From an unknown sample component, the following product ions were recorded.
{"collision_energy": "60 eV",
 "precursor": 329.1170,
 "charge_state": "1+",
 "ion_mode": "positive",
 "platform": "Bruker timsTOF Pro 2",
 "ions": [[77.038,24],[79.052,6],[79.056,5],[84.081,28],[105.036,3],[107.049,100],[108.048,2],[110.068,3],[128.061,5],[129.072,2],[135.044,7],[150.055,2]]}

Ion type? [M+H]+
Which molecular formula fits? C14H20N2O5S
Substructures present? carboxylic acid; sulfonamide; benzene ring; morpholine
Predicted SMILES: CC1(C)CN(S(=O)(=O)NCc2ccc(C(=O)O)cc2)CCO1
State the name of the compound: 4-({[(2,2-dimethylmorpholin-4-yl)sulfonyl]amino}methyl)benzoic acid
